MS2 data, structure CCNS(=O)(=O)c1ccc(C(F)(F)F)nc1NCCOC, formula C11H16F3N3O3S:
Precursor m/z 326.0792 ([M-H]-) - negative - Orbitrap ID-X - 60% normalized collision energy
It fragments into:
-----
63.9620;48
64.9698;100
108.0120;10
146.0218;4
160.0374;18
161.0327;18
167.0421;5
186.0278;70
187.0482;29
199.0357;6
200.0435;15
234.0074;5
-----
